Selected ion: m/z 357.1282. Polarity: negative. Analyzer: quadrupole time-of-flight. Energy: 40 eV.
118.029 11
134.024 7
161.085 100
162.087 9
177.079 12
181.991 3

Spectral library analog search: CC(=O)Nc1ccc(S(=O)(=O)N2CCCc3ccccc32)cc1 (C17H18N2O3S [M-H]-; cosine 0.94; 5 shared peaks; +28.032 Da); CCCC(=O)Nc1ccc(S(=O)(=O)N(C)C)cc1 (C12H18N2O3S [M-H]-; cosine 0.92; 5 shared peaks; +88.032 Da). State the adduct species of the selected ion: [M-H]-. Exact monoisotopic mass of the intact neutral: 358.1351. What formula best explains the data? C19H22N2O3S. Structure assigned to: 2-methyl-N-[4-(1,2,3,4-tetrahydroquinoline-1-sulfonyl)phenyl]propanamide. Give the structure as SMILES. CC(C)C(=O)Nc1ccc(S(=O)(=O)N2CCCc3ccccc32)cc1.
